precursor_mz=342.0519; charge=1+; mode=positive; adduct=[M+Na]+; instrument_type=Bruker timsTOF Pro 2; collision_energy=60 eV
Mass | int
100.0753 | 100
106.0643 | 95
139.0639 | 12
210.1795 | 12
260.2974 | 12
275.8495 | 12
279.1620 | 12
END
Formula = C16H14ClNO4
Precursor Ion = C16H14ClNNaO4+
Fragments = 139.0639 C7H9NO2+, 100.0753 C5H10NO+
Groups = carboxylic acid; amide; benzene ring; furan; aryl chloride
Name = 5-({[1-(2-chlorophenyl)cyclopropyl]methyl}carbamoyl)furan-3-carboxylic acid
Smiles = O=C(O)c1coc(C(=O)NCC2(c3ccccc3Cl)CC2)c1
